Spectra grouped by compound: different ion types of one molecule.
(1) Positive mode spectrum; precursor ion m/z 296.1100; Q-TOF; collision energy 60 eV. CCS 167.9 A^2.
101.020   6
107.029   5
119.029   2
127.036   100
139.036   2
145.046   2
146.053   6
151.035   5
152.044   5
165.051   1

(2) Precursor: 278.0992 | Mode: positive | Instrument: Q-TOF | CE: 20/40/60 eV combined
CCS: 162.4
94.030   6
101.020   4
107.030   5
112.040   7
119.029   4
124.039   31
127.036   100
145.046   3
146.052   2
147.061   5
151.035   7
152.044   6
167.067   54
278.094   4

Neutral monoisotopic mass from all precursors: 295.1027 from 296.1100 as [M+H]+; 295.1025 from 278.0992 as [M+H-H2O]+.
Provide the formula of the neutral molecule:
C15H15F2NO3
Which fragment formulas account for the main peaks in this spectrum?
from the [M+H-H2O]+ precursor, 167.067 C10H9F2+; 151.035 C9H5F2+; 127.036 C7H5F2+; 124.039 C6H6NO2+; 112.040 C5H6NO2+
Structure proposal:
O=C(O)C1CC1C(=O)NC(c1cc(F)ccc1F)C1CC1
